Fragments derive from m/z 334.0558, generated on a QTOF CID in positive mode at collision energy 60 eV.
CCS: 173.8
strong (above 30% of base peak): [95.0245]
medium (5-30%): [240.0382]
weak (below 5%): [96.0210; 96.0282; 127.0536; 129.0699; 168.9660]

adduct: [M+H]+
formula: C15H16BrN3O
groups: amide, benzene ring, piperidine, pyrazole, aryl bromide
smiles: C1(c2ccc(Br)cc2)CCN(C(=O)c2cc[nH]n2)CC1
name: 4-(4-bromophenyl)-1-(1H-pyrazole-3-carbonyl)piperidine
